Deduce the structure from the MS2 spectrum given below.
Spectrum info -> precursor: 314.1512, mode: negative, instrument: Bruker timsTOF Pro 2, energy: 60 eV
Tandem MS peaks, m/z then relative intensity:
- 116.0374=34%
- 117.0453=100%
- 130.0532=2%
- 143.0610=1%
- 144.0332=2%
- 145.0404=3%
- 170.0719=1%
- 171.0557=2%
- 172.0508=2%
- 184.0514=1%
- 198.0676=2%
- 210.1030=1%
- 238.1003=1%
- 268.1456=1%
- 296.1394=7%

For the [M-H]- case the neutral comes to 314.1512 + 1.0073 = 315.1585 Da.
formula_candidates=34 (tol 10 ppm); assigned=C17H21N3O3; error=+0.6 ppm; rdbe=9
The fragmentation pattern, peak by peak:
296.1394 C17H18N3O2-, loss of water (H2O)
145.0404 C8H5N2O-, loss of C9H15NO2
117.0453 C7H5N2-, loss of C10H15NO3
Putative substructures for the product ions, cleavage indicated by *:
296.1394 *C1CN(C(=O)c2cc3cccnc3[nH]2)CC2(CCOCC2)C1
145.0404 *C(=O)c1cc2cccnc2[nH]1
117.0453 *c1cc2cccnc2[nH]1
The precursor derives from 2-{1H-pyrrolo[2,3-b]pyridine-2-carbonyl}-9-oxa-2-azaspiro[5.5]undecan-4-ol (C17H21N3O3), SMILES O=C(c1cc2cccnc2[nH]1)N1CC(O)CC2(CCOCC2)C1.
